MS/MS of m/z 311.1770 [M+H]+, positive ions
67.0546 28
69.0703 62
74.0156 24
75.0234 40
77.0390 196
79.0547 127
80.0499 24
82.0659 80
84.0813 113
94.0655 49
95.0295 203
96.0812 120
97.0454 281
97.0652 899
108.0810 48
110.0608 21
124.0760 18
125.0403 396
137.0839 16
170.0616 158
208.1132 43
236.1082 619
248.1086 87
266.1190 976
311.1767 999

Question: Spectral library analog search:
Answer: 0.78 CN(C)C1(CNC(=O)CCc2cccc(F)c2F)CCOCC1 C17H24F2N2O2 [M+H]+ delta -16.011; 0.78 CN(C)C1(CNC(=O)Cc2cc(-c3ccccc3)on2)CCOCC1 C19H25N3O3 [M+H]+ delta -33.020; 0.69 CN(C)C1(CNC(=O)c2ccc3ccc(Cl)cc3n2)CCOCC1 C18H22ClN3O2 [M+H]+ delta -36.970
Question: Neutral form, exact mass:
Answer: 310.1693
Question: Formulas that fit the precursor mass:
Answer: C16H23FN2O3 (+1.5 ppm), C19H22N2O2 (+5.1 ppm), C14H23ClN6 (+7.9 ppm); 25 CHNOPSFCl formulas within 10 ppm
Question: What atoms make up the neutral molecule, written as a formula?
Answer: C16H23FN2O3
Question: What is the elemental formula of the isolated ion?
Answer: C16H24FN2O3+
Question: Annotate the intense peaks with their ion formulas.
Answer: 266.1190 C14H17FNO3+, 236.1082 C13H15FNO2+, 170.0616 C8H9FNO2+, 125.0403 C7H6FO+, 97.0652 C6H9O+, 97.0454 C6H6F+, 95.0295 C6H4F+, 77.0390 C6H5+
Question: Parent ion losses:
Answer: C2H7N (dimethylamine or ethylamine) to 266.1190
Question: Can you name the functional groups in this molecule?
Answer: amide; tertiary amine; benzene ring; aryl fluoride
Question: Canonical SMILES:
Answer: CN(C)C1(CNC(=O)COc2ccccc2F)CCOCC1
Question: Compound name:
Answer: N-{[4-(dimethylamino)oxan-4-yl]methyl}-2-(2-fluorophenoxy)acetamide
Question: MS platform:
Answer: Bruker timsTOF Pro 2
Question: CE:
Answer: 20/40/60 eV combined
Question: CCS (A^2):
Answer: 171.4
